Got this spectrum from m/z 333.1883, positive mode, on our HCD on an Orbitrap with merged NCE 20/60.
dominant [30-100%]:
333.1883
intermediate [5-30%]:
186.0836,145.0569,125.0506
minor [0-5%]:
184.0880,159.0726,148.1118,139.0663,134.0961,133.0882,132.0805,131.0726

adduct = [M+H]+
precursor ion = C18H23F2N4+
fragments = 186.0836 C8H10F2N3+, 148.1118 C10H14N+, 145.0569 C6H7F2N2+, 132.0805 C9H10N+, 125.0506 C6H6FN2+
formula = C18H22F2N4
rdbe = 9
groups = aniline nitrogen; benzene ring; piperazine; pyrimidine
smiles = Cc1nc(C(F)F)cc(N2CCN(c3cccc(C)c3C)CC2)n1
